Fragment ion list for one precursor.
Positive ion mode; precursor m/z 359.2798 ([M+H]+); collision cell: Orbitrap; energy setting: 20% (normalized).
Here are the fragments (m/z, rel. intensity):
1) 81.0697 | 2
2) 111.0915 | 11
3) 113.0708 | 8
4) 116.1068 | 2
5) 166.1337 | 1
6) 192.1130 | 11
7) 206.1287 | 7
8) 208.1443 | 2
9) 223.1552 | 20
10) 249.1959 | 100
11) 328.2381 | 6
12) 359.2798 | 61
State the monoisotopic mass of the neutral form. 358.2733
Which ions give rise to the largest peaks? 328.2381 C20H30N3O+; 249.1959 C15H25N2O+; 223.1552 C11H19N4O+; 206.1287 C11H16N3O+; 192.1130 C10H14N3O+; 113.0708 C5H9N2O+; 111.0915 C6H11N2+
The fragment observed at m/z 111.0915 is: C6H11N2+
Which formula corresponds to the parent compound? C21H34N4O
What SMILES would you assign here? O=C1CC(NC2CCC3(CCCC3)CC2)C(c2c(C)nn(C)c2C)N1C
